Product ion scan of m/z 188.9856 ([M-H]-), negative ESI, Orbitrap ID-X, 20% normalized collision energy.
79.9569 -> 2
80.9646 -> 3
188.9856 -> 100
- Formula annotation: C6H6O5S
- Into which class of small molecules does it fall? Benzenesulfonic acids and derivatives
- Give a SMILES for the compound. O=S(=O)(O)c1cc(O)ccc1O
- Which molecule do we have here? 2,5-Dihydroxybenzenesulfonic Acid
